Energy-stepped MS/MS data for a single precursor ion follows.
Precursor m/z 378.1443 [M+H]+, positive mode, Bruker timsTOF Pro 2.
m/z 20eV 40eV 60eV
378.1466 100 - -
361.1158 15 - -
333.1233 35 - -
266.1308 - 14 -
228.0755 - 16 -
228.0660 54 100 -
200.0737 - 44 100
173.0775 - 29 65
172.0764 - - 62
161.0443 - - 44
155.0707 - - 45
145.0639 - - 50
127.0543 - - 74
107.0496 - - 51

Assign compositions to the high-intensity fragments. 333.1233 C20H17N2O3+, 266.1308 C16H16N3O+, 228.0660 C13H10NO3+, 172.0764 C11H10NO+
Molecular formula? C21H19N3O4
Structure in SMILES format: Cc1ccc(C(=O)Nc2ccc(CC(N)=O)cc2)cc1NC(=O)c1ccco1
